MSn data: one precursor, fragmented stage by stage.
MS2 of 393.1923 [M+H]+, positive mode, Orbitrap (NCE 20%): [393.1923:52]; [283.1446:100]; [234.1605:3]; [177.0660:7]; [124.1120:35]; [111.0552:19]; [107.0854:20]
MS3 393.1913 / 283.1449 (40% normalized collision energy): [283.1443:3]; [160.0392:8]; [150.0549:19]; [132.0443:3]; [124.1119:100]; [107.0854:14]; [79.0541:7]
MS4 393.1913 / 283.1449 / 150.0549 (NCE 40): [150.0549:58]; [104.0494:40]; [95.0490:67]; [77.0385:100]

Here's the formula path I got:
C22H25N4O3+, minus C5H6N2O gives C17H19N2O2+
Formula: C22H24N4O3
Smiles: Cc1cnc(OCC23CCCC2CN(C(=O)Cc2noc4ccccc24)C3)nc1
